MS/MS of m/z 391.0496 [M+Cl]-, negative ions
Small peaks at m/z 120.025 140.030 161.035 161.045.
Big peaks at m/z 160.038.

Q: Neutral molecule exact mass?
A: 356.0806
Q: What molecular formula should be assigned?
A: C16H15F3N2O2S
Q: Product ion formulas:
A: 160.038 C7H5F3N-
Q: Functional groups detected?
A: amide; benzene ring; thiophene; trifluoromethyl
Q: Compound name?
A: 3-acetamido-3-(thiophen-2-yl)-N-[3-(trifluoromethyl)phenyl]propanamide
Q: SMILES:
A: CC(=O)NC(CC(=O)Nc1cccc(C(F)(F)F)c1)c1cccs1
Q: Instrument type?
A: Bruker timsTOF Pro 2
Q: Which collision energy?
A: 60 eV
Q: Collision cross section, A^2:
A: 184.7
